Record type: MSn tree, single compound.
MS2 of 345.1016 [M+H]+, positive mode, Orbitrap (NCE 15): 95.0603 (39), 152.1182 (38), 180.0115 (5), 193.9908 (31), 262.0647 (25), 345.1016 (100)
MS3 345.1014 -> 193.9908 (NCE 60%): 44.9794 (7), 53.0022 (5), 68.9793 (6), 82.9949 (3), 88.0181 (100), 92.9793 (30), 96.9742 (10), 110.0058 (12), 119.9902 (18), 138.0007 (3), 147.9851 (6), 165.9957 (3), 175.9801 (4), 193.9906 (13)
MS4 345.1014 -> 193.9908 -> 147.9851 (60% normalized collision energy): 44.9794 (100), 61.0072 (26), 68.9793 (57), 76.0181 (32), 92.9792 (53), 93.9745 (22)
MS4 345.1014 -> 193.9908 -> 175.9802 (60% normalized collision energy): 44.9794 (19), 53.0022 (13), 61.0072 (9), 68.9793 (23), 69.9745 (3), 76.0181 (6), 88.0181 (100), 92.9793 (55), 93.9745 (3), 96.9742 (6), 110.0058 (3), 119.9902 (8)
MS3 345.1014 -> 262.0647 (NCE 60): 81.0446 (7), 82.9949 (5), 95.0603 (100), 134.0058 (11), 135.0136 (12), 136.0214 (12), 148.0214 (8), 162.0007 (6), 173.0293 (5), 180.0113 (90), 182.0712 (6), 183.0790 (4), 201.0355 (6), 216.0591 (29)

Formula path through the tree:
C16H17N4O3S+ -(C8H13N3)-> C8H4NO3S+ -(CH2O2)-> C7H2NOS+
C16H17N4O3S+ -(C8H13N3)-> C8H4NO3S+ -(H2O)-> C8H2NO2S+
formula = C16H16N4O3S
smiles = Cn1nccc1CN(C(=O)c1cc2scc(C(=O)O)c2[nH]1)C1CC1
